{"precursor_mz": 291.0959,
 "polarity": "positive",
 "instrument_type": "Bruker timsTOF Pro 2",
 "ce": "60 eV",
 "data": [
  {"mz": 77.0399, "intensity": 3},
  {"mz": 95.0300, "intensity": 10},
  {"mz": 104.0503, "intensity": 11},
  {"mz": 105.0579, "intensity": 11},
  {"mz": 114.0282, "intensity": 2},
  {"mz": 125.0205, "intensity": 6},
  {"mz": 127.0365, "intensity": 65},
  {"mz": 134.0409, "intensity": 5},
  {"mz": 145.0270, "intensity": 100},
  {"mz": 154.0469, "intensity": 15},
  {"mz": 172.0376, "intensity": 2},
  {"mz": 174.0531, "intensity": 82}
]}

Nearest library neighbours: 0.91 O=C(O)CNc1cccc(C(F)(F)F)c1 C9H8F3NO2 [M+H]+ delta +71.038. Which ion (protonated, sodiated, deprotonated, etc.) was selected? [M+H]+. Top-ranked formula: C12H13F3N2O3. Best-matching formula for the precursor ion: C12H14F3N2O3+. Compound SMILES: COC(=O)CNC(=O)CNc1cccc(C(F)(F)F)c1.
